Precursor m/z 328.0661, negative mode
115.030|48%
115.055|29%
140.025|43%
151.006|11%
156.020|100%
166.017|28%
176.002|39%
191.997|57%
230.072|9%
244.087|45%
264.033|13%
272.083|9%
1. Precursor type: [M-H]-
2. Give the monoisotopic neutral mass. 329.0731
3. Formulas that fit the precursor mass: C9H15Cl2F2N7 (-0.1 ppm), C18H11N5S (-0.4 ppm), C17H13ClFN3O (+0.8 ppm), C15H9F2N5O2 (+2.9 ppm); 70 CHNOPSFCl formulas within 10 ppm
4. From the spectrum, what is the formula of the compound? C17H13ClFN3O
5. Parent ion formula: C17H12ClFN3O-
6. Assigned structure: O=C(Nc1nc2c(Cl)cccc2[nH]1)C1(c2ccccc2F)CC1
7. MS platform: Bruker timsTOF Pro 2
8. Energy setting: 60 eV
9. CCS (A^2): 190.3
